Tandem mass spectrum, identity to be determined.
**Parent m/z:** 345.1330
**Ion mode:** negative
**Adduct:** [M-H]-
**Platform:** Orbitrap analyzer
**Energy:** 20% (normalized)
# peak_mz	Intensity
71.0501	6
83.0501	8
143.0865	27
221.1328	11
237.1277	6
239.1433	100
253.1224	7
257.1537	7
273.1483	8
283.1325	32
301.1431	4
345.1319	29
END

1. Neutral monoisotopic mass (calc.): 346.1416
2. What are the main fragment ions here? 283.1325 C18H19O3-; 273.1483 C17H21O3-; 257.1537 C17H21O2-; 253.1224 C17H17O2-; 239.1433 C17H19O-; 221.1328 C17H17-; 143.0865 C11H11-; 83.0501 C5H7O-
3. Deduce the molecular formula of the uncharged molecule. C19H22O6
4. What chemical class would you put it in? Prenol lipids / Terpene lactones
5. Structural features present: carboxylic acid, lactone, alcohol
6. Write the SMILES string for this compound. C=C1CC23CC1(O)CCC2C1=CC2OC(=O)C(C)(C2O)C1C3C(=O)O
7. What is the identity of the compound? Gibberellic Acid 3-Isolactone
